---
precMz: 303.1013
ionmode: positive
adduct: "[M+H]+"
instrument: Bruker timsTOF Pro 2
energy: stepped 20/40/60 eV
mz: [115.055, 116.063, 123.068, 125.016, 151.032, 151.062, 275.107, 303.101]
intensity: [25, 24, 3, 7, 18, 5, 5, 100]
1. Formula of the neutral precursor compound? C15H15ClN4O
2. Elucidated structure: O=C(N1CCn2ncnc2C1)C1(c2cccc(Cl)c2)CC1
